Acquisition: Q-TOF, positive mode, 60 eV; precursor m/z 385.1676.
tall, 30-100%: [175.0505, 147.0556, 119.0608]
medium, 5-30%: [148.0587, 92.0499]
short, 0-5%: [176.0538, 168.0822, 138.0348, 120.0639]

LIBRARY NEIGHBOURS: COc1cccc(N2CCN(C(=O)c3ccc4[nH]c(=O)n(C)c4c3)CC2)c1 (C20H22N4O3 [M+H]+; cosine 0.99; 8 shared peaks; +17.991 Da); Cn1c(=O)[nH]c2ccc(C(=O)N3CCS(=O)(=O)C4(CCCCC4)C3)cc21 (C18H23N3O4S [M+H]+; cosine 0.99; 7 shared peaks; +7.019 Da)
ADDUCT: [M+H]+
CANDIDATE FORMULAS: C20H21FN4O3 (+1.4 ppm), C17H28ClF3N2S (-2.8 ppm), C10H22F2N10O2S (-3.3 ppm), C15H21F5N4O2 (+4.8 ppm); 97 CHNOPSFCl formulas within 10 ppm
FORMULA: C20H21FN4O3
RDBE: 12
SMILES: O=c1[nH]c2ccc(C(=O)N3CCN(c4ccc(F)cc4OC)CC3)cc2n1C
